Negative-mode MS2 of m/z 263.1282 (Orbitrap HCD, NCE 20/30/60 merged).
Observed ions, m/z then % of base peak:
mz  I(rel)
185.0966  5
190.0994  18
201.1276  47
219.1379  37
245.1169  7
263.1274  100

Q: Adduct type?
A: [M-H]-
Q: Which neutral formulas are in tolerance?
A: C10H21ClN4O2 (+0.7 ppm), C9H21N4O3P (+1.3 ppm), C15H20O4 (-2.6 ppm), C8H17FN6O3 (+3.3 ppm); 6 CHNOPSFCl formulas within 5 ppm
Q: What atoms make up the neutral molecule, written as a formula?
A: C15H20O4
Q: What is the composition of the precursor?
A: C15H19O4-
Q: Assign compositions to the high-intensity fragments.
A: 245.1169 C15H17O3-, 219.1379 C14H19O2-, 201.1276 C14H17O-, 190.0994 C12H14O2-, 185.0966 C13H13O-
Q: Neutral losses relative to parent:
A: H2O (water) to 245.1169, CO2 (carbon dioxide) to 219.1379
Q: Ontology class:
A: Prenol lipids / Terpene lactones
Q: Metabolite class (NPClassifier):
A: Terpenoids / Sesquiterpenoids
Q: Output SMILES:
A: C=C1C(=O)OC2C1C(O)CC1(C)C(O)CC=C(C)C21
Q: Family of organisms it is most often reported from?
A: Asteraceae
